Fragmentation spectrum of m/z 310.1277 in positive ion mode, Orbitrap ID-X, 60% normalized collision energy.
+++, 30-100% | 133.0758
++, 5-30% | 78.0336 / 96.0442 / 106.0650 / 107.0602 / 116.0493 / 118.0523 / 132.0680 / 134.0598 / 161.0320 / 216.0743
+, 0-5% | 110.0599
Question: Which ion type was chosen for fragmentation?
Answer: [M+H]+
Question: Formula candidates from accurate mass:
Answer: C9H20N5O5P (+0.7 ppm), C14H14F3N5 (+0.9 ppm), C11H15F4N5O (-2.7 ppm); 12 CHNOPSFCl formulas within 5 ppm
Question: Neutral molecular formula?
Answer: C14H14F3N5
Question: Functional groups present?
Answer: pyridine; pyrimidine; trifluoromethyl
Question: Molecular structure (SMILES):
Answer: Cc1nc(NC2CN(c3ccccn3)C2)cc(C(F)(F)F)n1
